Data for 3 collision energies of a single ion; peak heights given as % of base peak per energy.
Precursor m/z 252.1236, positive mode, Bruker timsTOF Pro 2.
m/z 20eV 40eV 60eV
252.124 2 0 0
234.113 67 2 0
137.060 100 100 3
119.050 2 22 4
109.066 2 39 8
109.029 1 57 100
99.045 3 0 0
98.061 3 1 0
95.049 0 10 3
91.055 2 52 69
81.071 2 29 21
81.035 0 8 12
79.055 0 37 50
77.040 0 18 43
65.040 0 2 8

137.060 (C8H9O2+) is most intense at low collision energy but is overtaken by 109.029 (C6H5O2+) at high collision energy.
ADDUCT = [M+H]+
FORMULA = C13H17NO4
SMILES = CC(C)c1ccoc1C(=O)NC1CC(C(=O)O)C1
